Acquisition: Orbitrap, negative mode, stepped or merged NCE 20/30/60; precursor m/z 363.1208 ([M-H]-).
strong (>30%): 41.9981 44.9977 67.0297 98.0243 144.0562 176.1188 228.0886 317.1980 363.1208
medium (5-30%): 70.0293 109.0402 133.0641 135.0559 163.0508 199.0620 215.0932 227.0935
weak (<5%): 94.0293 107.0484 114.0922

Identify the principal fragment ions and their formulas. 227.0935 C12H11N4O-, 199.0620 C10H7N4O-, 163.0508 C8H7N2O2-, 144.0562 C8H6N3-, 135.0559 C7H7N2O-, 70.0293 C3H4NO-, 67.0297 C3H3N2-, 41.9981 CNO-. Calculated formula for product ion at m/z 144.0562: C8H6N3-. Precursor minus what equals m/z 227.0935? C6H4N2O2. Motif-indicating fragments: 41.9981 = cyanate. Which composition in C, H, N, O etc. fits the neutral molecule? C18H16N6O3. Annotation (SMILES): O=C(CCc1nc(-c2ccco2)no1)NCc1ccnc(-n2ccnc2)c1.
